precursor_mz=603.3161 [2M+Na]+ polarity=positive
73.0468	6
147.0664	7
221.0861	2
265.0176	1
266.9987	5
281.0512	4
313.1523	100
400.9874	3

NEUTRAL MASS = 290.1630
FORMULA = C16H22N2O3
PRECURSOR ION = C32H44N4NaO6+
FRAGMENTS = 313.1523 C16H22N2NaO3+
INSTRUMENT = Bruker timsTOF Pro 2
COLLISION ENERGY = 60 eV
CCS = 230.3
